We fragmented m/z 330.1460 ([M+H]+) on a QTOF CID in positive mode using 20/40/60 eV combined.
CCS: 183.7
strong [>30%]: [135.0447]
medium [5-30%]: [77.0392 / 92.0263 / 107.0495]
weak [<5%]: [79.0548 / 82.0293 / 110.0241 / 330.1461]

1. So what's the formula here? C17H19N3O4
2. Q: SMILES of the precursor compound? o1cc(C(=O)N2CCN(C(=O)c3cccc(OC)c3)CC2)c(C)n1
